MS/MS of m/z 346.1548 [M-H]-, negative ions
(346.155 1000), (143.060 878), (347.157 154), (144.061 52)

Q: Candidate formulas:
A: C19H20F3N3 (+3.3 ppm), C21H21N3O2 (-3.7 ppm), C16H24F3N3S (-6.4 ppm); 49 CHNOPSFCl formulas within 10 ppm
Q: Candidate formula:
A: C21H21N3O2
Q: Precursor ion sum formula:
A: C21H20N3O2-
Q: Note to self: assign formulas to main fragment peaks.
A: 143.060 C9H7N2-
Q: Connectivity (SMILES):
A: O=C(NCC1CCOC1c1ccccc1)c1c[nH]nc1-c1ccccc1
Q: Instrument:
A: Bruker timsTOF Pro 2
Q: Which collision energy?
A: 20/40/60 eV combined
Q: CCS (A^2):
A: 199.5
